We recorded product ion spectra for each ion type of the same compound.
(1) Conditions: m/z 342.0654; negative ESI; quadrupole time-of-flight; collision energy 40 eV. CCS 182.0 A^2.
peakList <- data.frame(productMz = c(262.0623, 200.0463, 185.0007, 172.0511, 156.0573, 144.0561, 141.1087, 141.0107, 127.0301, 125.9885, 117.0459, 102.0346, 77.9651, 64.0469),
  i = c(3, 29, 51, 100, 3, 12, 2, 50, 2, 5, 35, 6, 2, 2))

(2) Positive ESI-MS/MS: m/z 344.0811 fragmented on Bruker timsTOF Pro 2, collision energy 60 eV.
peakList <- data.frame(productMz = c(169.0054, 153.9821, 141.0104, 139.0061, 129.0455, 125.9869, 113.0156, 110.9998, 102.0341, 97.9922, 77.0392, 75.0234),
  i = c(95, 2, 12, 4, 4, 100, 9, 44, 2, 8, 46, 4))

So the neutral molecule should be 343.0727 from 342.0654 as [M-H]-; 343.0738 from 344.0811 as [M+H]+.
From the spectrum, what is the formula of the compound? C17H14ClN3O3. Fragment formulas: from the [M-H]- precursor, 200.0463 C10H6N3O2-; 185.0007 C8H6ClO3-; 172.0511 C9H6N3O-; 144.0561 C8H6N3-; 141.0107 C7H6ClO-. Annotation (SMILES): COc1ccc(C(=O)OCc2nc(N)c3ccccc3n2)c(Cl)c1.
